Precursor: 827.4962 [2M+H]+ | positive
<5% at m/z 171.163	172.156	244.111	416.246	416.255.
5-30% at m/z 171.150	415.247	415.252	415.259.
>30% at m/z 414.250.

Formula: C22H31N5O3
Rdbe: 10
Smiles: COc1cccc(C(NC(=O)N2CCN(CC3CCCO3)CC2)c2nccn2C)c1
Name: N-[(3-methoxyphenyl)(1-methyl-1H-imidazol-2-yl)methyl]-4-[(oxolan-2-yl)methyl]piperazine-1-carboxamide
Instrument: Bruker timsTOF Pro 2
Collision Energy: 20 eV
Ccs: 290.4
